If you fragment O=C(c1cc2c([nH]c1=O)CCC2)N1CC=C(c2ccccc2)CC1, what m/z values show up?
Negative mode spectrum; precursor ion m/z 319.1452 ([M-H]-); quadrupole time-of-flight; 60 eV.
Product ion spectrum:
132.047 (1.000),
134.061 (0.549),
131.038 (0.058),
159.056 (0.050),
133.056 (0.045),
177.067 (0.039),
157.040 (0.030),
77.042 (0.029),
146.061 (0.027)
Collision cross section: 187.6
